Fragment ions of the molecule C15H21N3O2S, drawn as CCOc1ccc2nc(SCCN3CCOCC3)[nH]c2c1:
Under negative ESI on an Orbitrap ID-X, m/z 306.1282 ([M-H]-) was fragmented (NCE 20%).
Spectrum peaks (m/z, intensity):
162.997 28 C7H3N2OS-
193.043 212 C9H9N2OS-
219.059 63 C11H11N2OS-
277.088 293 C13H15N3O2S-
306.127 999 C15H20N3O2S-
